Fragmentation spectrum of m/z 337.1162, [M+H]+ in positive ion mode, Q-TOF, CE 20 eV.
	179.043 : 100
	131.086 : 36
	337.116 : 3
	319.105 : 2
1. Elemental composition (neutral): C17H15F3N2O2
2. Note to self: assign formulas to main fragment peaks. 179.043 C6H6F3N2O+, 131.086 C10H11+
3. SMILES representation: O=C(Cc1ccc2c(c1)CCC2)Nc1cc(C(F)(F)F)c[nH]c1=O
4. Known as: 2-(2,3-dihydro-1H-inden-5-yl)-N-[2-oxo-5-(trifluoromethyl)-1,2-dihydropyridin-3-yl]acetamide
